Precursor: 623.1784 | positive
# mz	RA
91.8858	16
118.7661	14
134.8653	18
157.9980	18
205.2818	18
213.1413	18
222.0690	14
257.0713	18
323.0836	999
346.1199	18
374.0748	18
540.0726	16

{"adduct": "[2M+Na]+", "formula": "C13H17FN2O3S", "fragments": "323.0836 C13H17FN2NaO3S+", "smiles": "CNS(=O)(=O)c1ccc(N2CC(O)C3(CC3)C2)c(F)c1", "instrument": "Bruker timsTOF Pro 2", "collision_energy": "40 eV", "ccs": "245.6"}
